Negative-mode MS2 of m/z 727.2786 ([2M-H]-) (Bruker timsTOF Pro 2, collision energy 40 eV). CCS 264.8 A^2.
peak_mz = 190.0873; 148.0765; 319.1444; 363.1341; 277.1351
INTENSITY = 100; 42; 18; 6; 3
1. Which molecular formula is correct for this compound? C21H20N2O4
2. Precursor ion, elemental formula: C42H39N4O8-
3. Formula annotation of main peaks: 363.1341 C21H19N2O4-; 319.1444 C20H19N2O2-; 190.0873 C11H12NO2-; 148.0765 C9H10NO-
4. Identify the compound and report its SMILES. CC(=O)N1C=Cc2ccccc2C1CC(=O)NC(C(=O)O)c1ccccc1
